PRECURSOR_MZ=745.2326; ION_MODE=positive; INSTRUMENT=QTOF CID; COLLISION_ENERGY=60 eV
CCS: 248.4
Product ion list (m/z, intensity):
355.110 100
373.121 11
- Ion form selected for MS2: [2M+H]+
- Proposed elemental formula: C19H17FN2O5
- What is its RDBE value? 12
